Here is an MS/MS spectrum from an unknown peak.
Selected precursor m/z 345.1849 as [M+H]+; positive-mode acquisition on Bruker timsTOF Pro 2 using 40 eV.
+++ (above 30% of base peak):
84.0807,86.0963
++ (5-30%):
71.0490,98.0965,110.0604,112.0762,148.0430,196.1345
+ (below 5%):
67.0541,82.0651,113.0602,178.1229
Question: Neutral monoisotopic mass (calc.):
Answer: 344.1770
Question: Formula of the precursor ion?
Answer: C16H29N2O4S+
Question: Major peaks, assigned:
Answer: 196.1345 C11H18NO2+; 148.0430 C5H10NO2S+; 112.0762 C6H10NO+; 110.0604 C6H8NO+; 98.0965 C6H12N+; 86.0963 C5H12N+; 84.0807 C5H10N+; 71.0490 C4H7O+
Question: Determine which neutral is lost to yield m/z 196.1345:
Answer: C5H11NO2S
Question: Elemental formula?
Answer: C16H28N2O4S
Question: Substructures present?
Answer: amide; sulfonamide; piperidine
Question: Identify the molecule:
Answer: 2-(oxolan-2-yl)-1-[4-(piperidine-1-sulfonyl)piperidin-1-yl]ethan-1-one
Question: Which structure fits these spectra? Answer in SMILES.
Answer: O=C(CC1CCCO1)N1CCC(S(=O)(=O)N2CCCCC2)CC1
